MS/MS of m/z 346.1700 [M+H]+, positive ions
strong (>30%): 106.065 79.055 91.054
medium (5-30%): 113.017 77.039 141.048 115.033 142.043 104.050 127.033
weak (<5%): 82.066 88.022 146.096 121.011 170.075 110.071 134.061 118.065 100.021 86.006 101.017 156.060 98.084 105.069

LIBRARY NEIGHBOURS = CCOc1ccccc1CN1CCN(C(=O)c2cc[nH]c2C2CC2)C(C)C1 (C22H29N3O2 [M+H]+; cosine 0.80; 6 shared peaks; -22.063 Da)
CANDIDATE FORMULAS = C17H23N5OS (+1.1 ppm), C17H20FN5O2 (+7.6 ppm), C14H27N5OS2 (-8.6 ppm); 46 CHNOPSFCl formulas within 10 ppm
FORMULA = C17H23N5OS
SMILES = CCc1nsc(N2CCCN(C(C(N)=O)c3ccccc3)CC2)n1
INSTRUMENT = Bruker timsTOF Pro 2
COLLISION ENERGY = 60 eV
CCS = 173.9
